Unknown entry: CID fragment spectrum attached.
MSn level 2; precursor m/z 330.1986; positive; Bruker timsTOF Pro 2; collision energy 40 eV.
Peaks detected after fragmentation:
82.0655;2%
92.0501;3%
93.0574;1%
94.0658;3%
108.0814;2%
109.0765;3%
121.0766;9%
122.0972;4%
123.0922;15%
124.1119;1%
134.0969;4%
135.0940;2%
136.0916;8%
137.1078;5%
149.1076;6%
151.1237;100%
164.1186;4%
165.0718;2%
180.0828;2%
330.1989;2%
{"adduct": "[M+H]+", "neutral_mass": "329.1903", "fragments": "164.1186 C9H14N3+; 149.1076 C9H13N2+; 137.1078 C8H13N2+; 123.0922 C7H11N2+; 121.0766 C7H9N2+", "formula": "C19H24FN3O", "rdbe": "9", "smiles": "CCN(C)c1ccc(CNC2CCCOc3c(F)cccc32)cn1"}
